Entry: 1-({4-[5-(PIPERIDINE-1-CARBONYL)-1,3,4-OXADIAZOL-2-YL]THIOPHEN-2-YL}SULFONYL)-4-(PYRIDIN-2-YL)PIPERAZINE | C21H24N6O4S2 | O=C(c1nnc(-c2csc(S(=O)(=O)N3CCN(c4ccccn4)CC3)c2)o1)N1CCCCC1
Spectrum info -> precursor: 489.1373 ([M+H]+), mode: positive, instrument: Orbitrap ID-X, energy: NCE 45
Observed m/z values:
<mz_array>489.1371 335.0630 162.1020 121.0755 112.0752 107.0598 95.0598 69.0694</mz_array>
<intensity_array>14 4 6 6 41 5 100 17</intensity_array>
<assignment>"C21H25N6O4S2+" "C14H15N4O2S2+" "C9H12N3+" "C7H9N2+" "C6H10NO+" "C6H7N2+" "C5H7N2+" "C5H9+"</assignment>
